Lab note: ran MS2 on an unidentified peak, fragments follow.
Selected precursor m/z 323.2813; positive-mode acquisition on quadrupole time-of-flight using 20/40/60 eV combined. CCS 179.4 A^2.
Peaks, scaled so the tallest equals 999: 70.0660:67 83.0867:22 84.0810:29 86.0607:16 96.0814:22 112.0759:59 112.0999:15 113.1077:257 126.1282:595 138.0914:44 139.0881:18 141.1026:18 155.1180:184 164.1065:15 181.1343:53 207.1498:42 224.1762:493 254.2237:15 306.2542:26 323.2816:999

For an [M+H]+ ion, the uncharged species has mass 323.2813 - 1.0073 = 322.2740 Da.
The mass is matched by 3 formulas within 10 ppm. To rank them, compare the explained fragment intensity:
C18H34N4O +2.4 ppm, 95%
C11H31FN10 +7.2 ppm, 47%
C15H35FN4O2 -1.2 ppm, 1%
The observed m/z 86.0607 matches C4H8NO+, which is contained in C18H34N4O and absent from C11H31FN10.
C18H34N4O accounts for the largest share of fragment intensity and is selected (+2.4 ppm, RDBE 4).
My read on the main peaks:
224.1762 C12H22N3O+, loss of C6H13N
181.1343 C10H17N2O+, loss of C8H18N2
155.1180 C8H15N2O+, loss of C10H20N2
126.1282 C8H16N+, loss of C10H19N3O
113.1077 C6H13N2+, loss of C12H22N2O
112.0759 C6H10NO+, loss of C12H25N3
70.0660 C4H8N+, loss of C14H27N3O; pyrrolinium (proline/pyrrolidine immonium)
Interpreted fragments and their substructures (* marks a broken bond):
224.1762 *CCN1CCN(C(=O)CC2(N)CCC2)CC1
126.1282 *CCN1C(C)CCC1C
113.1077 *CCN1CCN(*)CC1
112.0759 *C(=O)CC1(N)CCC1
Thus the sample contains 2-(1-aminocyclobutyl)-1-{4-[2-(2,5-dimethylpyrrolidin-1-yl)ethyl]piperazin-1-yl}ethan-1-one (C18H34N4O), drawn as CC1CCC(C)N1CCN1CCN(C(=O)CC2(N)CCC2)CC1.
